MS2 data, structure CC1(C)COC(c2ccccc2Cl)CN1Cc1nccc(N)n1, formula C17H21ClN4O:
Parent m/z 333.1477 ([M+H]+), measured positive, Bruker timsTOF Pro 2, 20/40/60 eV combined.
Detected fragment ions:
Intense (30-100%):
261.0908 [C13H14ClN4+] / 333.1487 [C17H22ClN4O+]
Moderate (5-30%):
95.0482 [C6H7O+] / 96.0559 [C4H6N3+] / 109.0639 [C7H9O+] / 118.0656 [C8H8N+] / 123.0670 [C5H7N4+] / 153.0345 / 209.0951 / 244.0643 [C13H11ClN3+]
Faint (0-5%):
69.0457 / 103.0549 [C8H7+] / 124.0746 [C7H10NO+] / 125.0157 [C7H6Cl+] / 130.0655 [C9H8N+] / 208.0874 [C13H10N3+]
Ion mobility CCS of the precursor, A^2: 177.1
